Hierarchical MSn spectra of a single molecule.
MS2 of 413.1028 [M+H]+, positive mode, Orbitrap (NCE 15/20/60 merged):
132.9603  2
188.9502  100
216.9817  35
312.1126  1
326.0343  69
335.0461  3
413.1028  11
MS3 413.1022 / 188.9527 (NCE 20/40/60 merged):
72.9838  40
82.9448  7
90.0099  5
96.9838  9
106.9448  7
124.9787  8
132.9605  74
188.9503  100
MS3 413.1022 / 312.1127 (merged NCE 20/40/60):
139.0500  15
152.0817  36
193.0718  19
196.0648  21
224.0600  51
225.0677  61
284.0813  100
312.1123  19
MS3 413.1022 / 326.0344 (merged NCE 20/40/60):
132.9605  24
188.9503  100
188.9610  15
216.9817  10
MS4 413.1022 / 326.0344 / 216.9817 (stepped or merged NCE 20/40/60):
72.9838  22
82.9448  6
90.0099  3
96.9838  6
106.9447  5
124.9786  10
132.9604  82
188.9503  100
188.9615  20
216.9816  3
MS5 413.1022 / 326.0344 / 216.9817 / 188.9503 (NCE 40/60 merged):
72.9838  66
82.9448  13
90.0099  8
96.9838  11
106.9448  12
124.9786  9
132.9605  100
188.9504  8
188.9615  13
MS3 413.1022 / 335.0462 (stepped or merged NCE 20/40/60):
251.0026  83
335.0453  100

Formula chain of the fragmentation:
C19H23Cl2N2O4+, minus C4H9NO gives C15H14Cl2NO3+, minus C6H7NO gives C9H7Cl2O2+, minus C2H4 gives C7H3Cl2O2+
C19H23Cl2N2O4+, minus C2H8NO2 gives C17H15Cl2NO2+
- MolecularFormula: C19H22Cl2N2O4
- Tentative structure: CCOc1c(Cl)cc(C(=O)NCC(c2ccco2)N2CCOCC2)cc1Cl
